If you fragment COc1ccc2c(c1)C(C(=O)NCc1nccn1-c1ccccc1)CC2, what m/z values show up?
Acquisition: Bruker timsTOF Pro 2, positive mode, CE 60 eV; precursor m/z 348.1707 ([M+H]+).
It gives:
S, 30-100%: 91.0547 [C7H7+]	130.0655 [C9H8N+]	147.0807 [C10H11O+]	156.0686 [C10H8N2+]	157.0762 [C10H9N2+]. M, 5-30%: 103.0546 [C8H7+]	104.0560	107.0494 [C7H7O+]	115.0547 [C9H7+]	117.0658	132.0572 [C7H6N3+].
